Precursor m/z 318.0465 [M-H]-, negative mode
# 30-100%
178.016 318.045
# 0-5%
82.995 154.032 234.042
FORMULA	C15H14ClN3OS
FRAGMENTS	178.016 C8H5ClN3-
SMILES	c1(NCCC(O)c2ccsc2)ncnc2ccc(Cl)cc12
INSTRUMENT	Orbitrap ID-X
COLLISION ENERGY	20% (normalized)
